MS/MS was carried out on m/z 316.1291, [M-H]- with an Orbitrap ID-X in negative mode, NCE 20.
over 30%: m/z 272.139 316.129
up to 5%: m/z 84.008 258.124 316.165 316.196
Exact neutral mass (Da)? 317.1376. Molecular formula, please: C16H19N3O4. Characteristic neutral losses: CO2 (carbon dioxide) to 272.139. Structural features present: carboxylic acid; imide; tertiary amine; urea; benzene ring; piperidine. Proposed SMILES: O=C(O)CN1C(=O)NC2(CCN(Cc3ccccc3)CC2)C1=O. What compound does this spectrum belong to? (8-Benzyl-2,4-dioxo-1,3,8-triaza-spiro[4.5]dec-3-yl)-acetic acid.
